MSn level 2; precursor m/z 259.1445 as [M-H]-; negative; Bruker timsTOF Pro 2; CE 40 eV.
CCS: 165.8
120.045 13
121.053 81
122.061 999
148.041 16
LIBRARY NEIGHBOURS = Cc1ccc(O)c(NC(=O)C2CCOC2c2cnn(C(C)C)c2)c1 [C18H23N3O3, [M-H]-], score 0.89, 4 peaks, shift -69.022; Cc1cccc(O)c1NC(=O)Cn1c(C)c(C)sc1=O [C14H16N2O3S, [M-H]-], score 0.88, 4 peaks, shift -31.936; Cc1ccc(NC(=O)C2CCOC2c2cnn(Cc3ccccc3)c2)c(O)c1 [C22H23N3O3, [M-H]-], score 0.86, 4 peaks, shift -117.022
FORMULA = C15H20N2O2
PRECURSOR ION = C15H19N2O2-
SMILES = Cc1ccc(O)c(NC(=O)C2C3CCC(C3)C2N)c1
